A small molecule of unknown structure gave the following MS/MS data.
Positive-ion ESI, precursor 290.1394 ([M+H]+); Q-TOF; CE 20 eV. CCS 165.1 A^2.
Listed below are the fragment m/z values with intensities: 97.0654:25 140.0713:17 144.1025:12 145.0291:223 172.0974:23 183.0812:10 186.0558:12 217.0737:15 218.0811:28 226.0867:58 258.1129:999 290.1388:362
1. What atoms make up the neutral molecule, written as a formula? C16H19NO4
2. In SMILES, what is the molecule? c12ccccc1cc(C(=O)N1CC(OC)CC1COC)o2
3. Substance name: (2S,4R)-1-(1-benzofuran-2-carbonyl)-4-methoxy-2-(methoxymethyl)pyrrolidine
